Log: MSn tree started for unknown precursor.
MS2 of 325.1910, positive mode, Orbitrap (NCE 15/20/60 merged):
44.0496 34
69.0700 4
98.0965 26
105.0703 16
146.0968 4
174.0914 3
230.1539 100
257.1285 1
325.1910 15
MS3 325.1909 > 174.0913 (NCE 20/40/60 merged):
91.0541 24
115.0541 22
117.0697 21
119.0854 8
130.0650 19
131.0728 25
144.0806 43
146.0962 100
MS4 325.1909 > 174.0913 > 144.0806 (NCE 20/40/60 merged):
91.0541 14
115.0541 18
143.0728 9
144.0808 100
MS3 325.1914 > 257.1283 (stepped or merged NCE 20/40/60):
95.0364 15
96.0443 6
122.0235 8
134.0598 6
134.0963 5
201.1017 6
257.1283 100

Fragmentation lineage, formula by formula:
C20H25N2O2+ -(C9H13NO)-> C11H12NO+ -(CH2O)-> C10H10N+
- Precursor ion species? [M+H]+
- Formula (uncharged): C20H24N2O2
- Which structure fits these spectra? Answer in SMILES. Cc1cccc(CC(=O)N2CCCC(COc3ccncc3)C2)c1
